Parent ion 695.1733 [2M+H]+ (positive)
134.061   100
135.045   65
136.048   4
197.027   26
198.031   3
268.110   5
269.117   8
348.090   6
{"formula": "C17H17NO5S", "fragments": "348.090 C17H18NO5S+, 197.027 C9H9O3S+, 135.045 C8H7O2+, 134.061 C8H8NO+", "name": "3-[(3,4-dihydro-2H-1-benzopyran-6-sulfonamido)methyl]benzoic acid", "smiles": "c1cc2c(cc1S(=O)(=O)NCc1cccc(C(=O)O)c1)CCCO2", "instrument": "Bruker timsTOF Pro 2", "collision_energy": "40 eV", "ccs": "246.8"}
